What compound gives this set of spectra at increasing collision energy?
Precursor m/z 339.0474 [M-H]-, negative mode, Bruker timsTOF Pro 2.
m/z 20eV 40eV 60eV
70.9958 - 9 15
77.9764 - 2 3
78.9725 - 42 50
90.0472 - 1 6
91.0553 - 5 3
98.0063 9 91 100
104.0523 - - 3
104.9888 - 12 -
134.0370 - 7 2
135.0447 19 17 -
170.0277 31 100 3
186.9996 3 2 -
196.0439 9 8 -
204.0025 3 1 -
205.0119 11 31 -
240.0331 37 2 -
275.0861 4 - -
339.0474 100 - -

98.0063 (C4H4NS-) becomes the base peak at high energy, while 339.0474 (C14H15N2O4S2-) holds that role at low energy.
Question: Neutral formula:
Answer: C14H16N2O4S2
Question: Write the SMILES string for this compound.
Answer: Cc1csc(C(C)NS(=O)(=O)Cc2ccc(C(=O)O)cc2)n1
